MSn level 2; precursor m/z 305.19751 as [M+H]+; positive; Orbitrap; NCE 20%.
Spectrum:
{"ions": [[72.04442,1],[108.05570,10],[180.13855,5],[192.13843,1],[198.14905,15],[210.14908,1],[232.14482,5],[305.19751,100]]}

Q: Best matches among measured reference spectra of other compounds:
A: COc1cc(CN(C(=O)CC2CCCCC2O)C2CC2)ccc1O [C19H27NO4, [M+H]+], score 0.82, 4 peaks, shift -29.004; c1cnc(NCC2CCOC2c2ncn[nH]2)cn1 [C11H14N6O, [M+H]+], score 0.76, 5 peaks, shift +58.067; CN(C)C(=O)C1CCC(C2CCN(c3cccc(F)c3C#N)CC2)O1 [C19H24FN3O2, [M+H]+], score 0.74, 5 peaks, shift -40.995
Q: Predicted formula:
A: C16H24N4O2
Q: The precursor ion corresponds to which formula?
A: C16H25N4O2+
Q: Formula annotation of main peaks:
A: 198.14905 C11H20NO2+, 180.13855 C11H18NO+, 108.05570 C5H6N3+
Q: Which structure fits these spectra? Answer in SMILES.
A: CN(C)C(=O)C1CCC(C2CCN(c3ncccn3)CC2)O1
